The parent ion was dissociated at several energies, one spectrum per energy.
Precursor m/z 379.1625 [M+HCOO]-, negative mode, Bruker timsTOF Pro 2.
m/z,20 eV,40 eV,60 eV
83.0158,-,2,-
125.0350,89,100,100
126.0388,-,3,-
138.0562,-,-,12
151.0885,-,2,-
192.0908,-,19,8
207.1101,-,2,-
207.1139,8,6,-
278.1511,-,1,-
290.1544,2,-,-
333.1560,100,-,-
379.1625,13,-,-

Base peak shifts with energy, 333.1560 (C16H21N4O4-) first, then 125.0350 (C5H5N2O2-) at the top of the ramp.
1. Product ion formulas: 333.1560 C16H21N4O4-; 192.0908 C10H12N2O2-; 138.0562 C7H8NO2-; 125.0350 C5H5N2O2-
2. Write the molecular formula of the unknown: C16H22N4O4
3. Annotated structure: Cc1cc(C(=O)N2CCN(C(=O)C3(NC(N)=O)CC3)CC2)c(C)o1
